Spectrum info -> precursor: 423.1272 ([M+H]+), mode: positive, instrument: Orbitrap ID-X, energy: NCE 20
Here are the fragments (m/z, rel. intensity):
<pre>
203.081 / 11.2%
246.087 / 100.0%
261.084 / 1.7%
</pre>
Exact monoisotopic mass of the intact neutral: 422.1202. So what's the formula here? C19H17F3N4O4. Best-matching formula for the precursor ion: C19H18F3N4O4+. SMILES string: c1cc(OC(F)(F)F)ccc1NC(=O)NCCCn1nc(-c2ccco2)ccc1=O.
